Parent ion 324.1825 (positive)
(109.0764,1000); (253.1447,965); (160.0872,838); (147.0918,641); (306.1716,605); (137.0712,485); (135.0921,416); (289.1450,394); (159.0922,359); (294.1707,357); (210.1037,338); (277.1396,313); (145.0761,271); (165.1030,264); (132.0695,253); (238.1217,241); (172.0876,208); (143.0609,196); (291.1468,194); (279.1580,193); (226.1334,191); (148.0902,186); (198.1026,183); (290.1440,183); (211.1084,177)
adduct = [M+H]+
neutral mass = 323.1746
formula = C18H21N5O
precursor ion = C18H22N5O+
fragments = 160.0872 C9H10N3+; 147.0918 C9H11N2+; 109.0764 C6H9N2+
groups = benzene ring, pyrazole, pyrimidine
name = N-[(2R,3S)-2-(1,5-dimethyl-1H-pyrazol-4-yl)oxolan-3-yl]-8-methylquinazolin-4-amine
smiles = Cc1cccc2c(NC3CCOC3c3cnn(C)c3C)ncnc12
instrument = Bruker timsTOF Pro 2
collision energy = 40 eV
ccs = 183.4
